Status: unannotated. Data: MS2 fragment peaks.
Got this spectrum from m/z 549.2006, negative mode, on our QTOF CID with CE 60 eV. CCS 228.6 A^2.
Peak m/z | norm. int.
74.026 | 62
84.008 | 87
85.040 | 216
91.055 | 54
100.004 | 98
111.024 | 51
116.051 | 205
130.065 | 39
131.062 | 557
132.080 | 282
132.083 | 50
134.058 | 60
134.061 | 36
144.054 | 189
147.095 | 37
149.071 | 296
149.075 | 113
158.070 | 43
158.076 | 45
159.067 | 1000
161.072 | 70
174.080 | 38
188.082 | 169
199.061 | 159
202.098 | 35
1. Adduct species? [2M-H]-
2. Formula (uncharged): C12H13N5O3
3. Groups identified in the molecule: carboxylic acid, amide, benzene ring
4. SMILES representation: C(=O)(Cn1nnc(-c2ccccc2C)n1)NCC(=O)O
